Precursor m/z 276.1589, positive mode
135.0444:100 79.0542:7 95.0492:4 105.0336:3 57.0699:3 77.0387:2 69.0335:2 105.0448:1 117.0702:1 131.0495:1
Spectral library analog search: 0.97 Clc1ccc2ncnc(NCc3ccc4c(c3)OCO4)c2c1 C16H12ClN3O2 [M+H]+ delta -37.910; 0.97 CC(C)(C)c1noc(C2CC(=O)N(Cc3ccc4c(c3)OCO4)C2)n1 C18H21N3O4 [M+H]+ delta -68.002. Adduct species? [M+H]+. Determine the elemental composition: C16H21NO3. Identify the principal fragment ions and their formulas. 135.0444 C8H7O2+, 95.0492 C6H7O+, 79.0542 C6H7+. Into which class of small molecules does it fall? Benzodioxoles. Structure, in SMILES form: CC(C)CNC(=O)C=CCCc1ccc2c(c1)OCO2. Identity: 4,5-Dihydropiperlonguminine. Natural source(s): Piper tuberculatum, Piper swartzianum, Zanthoxylum monophyllum, Zanthoxylum gilletii and others. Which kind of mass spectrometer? Orbitrap ID-X. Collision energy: NCE 60%.
